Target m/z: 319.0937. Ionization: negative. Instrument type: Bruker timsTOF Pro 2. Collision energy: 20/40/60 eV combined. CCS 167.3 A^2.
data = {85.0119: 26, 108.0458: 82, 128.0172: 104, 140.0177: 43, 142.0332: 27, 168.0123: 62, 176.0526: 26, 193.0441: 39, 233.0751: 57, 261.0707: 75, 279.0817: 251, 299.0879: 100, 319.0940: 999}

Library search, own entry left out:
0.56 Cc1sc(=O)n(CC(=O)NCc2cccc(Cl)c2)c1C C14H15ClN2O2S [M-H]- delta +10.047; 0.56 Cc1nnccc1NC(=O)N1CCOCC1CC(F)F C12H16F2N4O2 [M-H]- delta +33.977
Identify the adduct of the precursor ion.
[M-H]-
Anyone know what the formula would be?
C13H18F2N2O3S
Parent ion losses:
FH (hydrogen fluoride) to 299.0879
Title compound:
rac-N-[(1R,2S)-3,3-difluoro-2-hydroxycyclohexyl]-2-(4,5-dimethyl-2-oxo-2,3-dihydro-1,3-thiazol-3-yl)acetamide
Give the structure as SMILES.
Cc1sc(=O)n(CC(=O)NC2CCCC(F)(F)C2O)c1C
